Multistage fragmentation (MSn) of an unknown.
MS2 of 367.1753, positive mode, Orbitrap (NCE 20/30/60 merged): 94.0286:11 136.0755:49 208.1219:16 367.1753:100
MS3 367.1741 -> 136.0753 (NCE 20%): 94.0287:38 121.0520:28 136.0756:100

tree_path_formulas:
C18H24N4NaO3+ -(C10H14N3NaO2)-> C8H10NO+
Precursor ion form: [M+Na]+. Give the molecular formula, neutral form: C18H24N4O3. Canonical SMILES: CCCn1cccc1C(=O)N1CCC2CCC21c1nnc(COC)o1.
